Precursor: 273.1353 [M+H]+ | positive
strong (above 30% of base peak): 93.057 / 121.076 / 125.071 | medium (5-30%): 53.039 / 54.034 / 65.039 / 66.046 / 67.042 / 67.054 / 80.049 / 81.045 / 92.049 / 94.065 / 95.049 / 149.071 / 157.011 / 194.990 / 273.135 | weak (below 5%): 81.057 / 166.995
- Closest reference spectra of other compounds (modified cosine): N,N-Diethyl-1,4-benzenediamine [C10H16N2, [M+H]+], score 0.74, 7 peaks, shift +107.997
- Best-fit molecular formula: C14H16N4O2
- Assign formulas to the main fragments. 125.071 C6H9N2O+, 121.076 C7H9N2+, 94.065 C6H8N+, 93.057 C6H7N+, 92.049 C6H6N+, 81.045 C4H5N2+, 66.046 C5H6+, 65.039 C5H5+
- Structure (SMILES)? O=C(NOCc1cccnc1)C1CCCc2cn[nH]c21
- Which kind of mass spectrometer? Orbitrap ID-X, MSn scans merged into one pseudo-MS2
- Energy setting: stepped or merged NCE 20/30/40/60
